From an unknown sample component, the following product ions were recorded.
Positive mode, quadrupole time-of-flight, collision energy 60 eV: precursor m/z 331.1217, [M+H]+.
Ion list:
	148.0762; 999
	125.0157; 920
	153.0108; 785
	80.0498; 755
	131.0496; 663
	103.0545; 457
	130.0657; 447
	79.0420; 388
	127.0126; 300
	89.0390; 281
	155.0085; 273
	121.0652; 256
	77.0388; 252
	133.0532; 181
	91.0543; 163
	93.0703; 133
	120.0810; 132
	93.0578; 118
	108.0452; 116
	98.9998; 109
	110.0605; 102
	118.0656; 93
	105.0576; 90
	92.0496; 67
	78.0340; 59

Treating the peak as [M+H]+ leaves a neutral of 331.1217 - 1.0073 = 330.1144 Da.
formula_candidates=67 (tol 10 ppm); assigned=C18H19ClN2O2; error=+2.8 ppm; rdbe=10
Observed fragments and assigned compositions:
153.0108 C8H6ClO+, loss of C10H14N2O
148.0762 C9H10NO+, loss of C9H10ClNO
131.0496 C9H7O+, loss of C9H13ClN2O
125.0157 C7H6Cl+, loss of C11H14N2O2; chlorobenzyl
80.0498 C5H6N+, loss of C13H14ClNO2
Here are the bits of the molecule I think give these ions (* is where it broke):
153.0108 *C(=O)c1ccc(C)cc1Cl
148.0762 *C1CCOC1c1cccnc1
125.0157 *c1ccc(C)cc1Cl
80.0498 *c1cccnc1
Our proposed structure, Cc1ccc(C(=O)N(C)C2CCOC2c2cccnc2)c(Cl)c1, matches the formula C18H19ClN2O2.
Stereoisomers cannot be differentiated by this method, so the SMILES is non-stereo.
